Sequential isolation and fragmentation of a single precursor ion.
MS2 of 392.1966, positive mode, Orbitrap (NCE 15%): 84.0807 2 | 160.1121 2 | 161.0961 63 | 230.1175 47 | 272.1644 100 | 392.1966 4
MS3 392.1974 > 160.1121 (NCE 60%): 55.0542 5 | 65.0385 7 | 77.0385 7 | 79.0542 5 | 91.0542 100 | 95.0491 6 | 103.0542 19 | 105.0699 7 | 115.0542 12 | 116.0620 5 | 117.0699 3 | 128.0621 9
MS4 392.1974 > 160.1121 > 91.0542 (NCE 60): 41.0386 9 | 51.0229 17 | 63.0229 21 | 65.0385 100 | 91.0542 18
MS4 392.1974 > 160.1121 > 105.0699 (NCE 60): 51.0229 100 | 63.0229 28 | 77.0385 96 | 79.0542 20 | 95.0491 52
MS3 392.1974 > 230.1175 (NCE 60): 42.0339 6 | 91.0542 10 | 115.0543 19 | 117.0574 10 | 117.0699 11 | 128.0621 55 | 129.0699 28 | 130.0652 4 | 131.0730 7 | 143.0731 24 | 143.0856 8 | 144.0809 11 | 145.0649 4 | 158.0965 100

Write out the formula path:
C23H26N3O3+ -(C12H12N2O3)-> C11H14N+ -(C4H7N)-> C7H7+
C23H26N3O3+ -(C12H12N2O3)-> C11H14N+ -(C3H5N)-> C8H9+
C23H26N3O3+ -(C9H10N2O)-> C14H16NO2+
Q: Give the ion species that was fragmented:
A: [M+H]+
Q: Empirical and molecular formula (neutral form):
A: C23H25N3O3
Q: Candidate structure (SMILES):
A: N#Cc1cccnc1OC1CCN(C(=O)C2(c3ccccc3)CCOCC2)CC1
